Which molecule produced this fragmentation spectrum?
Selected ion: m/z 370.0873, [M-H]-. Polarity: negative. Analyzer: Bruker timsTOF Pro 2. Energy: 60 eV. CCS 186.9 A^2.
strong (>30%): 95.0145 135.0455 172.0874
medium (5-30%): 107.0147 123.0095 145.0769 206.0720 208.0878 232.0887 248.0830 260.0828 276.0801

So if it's [M-H]-, the molecule itself is 370.0873 + 1.0073 = 371.0946 Da.
10 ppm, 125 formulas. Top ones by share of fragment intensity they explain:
C11H17N9O2S2 -0.2 ppm, 100%
C16H11F2N7O2 +0.9 ppm, 100%
C18H17N3O4S +1.6 ppm, 100%
C21H14ClN5 +2.2 ppm, 100%
Fragments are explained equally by C18H17N3O4S and C21H14ClN5; identified formula C18H17N3O4S (+1.6 ppm, RDBE 12).
Going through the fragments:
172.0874 C10H10N3-, loss of C8H6O4S
145.0769 C9H9N2-, loss of C9H7NO4S
135.0455 C8H7O2-, loss of C10H9N3O2S
107.0147 C6H3O2-, loss of C12H13N3O2S
Possible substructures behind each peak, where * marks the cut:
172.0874 *Nc1cc(-n2cccn2)ccc1C
145.0769 *c1ccc(-n2cccn2)cc1*
135.0455 *c1ccc2c(c1)OCCO2
Output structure Cc1ccc(-n2cccn2)cc1NS(=O)(=O)c1ccc2c(c1)OCCO2, formula C18H17N3O4S.
